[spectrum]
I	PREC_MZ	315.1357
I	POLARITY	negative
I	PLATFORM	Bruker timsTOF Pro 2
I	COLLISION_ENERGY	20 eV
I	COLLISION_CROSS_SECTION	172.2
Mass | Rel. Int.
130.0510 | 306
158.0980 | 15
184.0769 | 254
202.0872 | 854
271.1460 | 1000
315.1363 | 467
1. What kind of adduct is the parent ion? [M-H]-
2. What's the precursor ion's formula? C17H19N2O4-
3. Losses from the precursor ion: CO2 (carbon dioxide) to 271.1460
4. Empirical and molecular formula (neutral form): C17H20N2O4
5. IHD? 9
6. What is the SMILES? O=C(O)C1COCCN1C(=O)CCCc1c[nH]c2ccccc12
